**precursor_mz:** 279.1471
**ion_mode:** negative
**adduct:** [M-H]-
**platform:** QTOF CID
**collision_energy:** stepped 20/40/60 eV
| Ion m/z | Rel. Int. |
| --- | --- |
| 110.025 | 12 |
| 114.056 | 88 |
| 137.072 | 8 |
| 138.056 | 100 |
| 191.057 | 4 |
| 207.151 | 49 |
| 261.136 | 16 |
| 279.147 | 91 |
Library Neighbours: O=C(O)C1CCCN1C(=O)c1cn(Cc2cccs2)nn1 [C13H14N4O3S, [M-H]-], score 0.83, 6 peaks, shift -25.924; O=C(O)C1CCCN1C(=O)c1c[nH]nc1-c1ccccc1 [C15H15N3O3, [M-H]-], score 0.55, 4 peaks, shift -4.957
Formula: C13H20N4O3
Fragments: 261.136 C13H17N4O2-, 191.057 C8H7N4O2-, 137.072 C7H9N2O-, 114.056 C5H8NO2-, 110.025 C5H4NO2-
Smiles: CC(C)CCn1cc(C(=O)N2CCCC2C(=O)O)nn1
